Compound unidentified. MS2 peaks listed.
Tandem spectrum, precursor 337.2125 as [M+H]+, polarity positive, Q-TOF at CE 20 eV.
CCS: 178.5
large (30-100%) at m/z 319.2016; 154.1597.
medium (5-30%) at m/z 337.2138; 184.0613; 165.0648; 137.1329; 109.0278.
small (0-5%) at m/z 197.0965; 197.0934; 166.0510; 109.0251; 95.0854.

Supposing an [M+H]+ ion, M works out to 337.2125 - 1.0073 = 336.2052 Da.
Candidates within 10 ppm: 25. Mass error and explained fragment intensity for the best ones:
C18H28N2O4 +0.9 ppm, 99%
C11H28N8O2S -1.1 ppm, 93%
C14H24N8O2 +8.9 ppm, 92%
Since C18H28N2O4 explains more fragment intensity than any rival, it was chosen (+0.9 ppm, RDBE 6).
The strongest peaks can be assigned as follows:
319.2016 C18H27N2O3+, loss of water (H2O)
165.0648 C8H9N2O2+, loss of C10H20O2
154.1597 C10H20N+, loss of C8H9NO4
137.1329 C10H17+, loss of C8H12N2O4
109.0278 C6H5O2+, loss of C12H24N2O2
Fragmentation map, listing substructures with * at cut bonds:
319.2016 *CC1(NC(=O)CNC(=O)c2ccoc2C)CC(C)CC(C)(C)C1
154.1597 *CC1(N*)CC(C)CC(C)(C)C1
137.1329 *CC1(*)CC(C)CC(C)(C)C1
109.0278 *C(=O)c1ccoc1C
Hence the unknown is Cc1occc1C(=O)NCC(=O)NC1(CO)CC(C)CC(C)(C)C1, corresponding to C18H28N2O4.
Stereochemistry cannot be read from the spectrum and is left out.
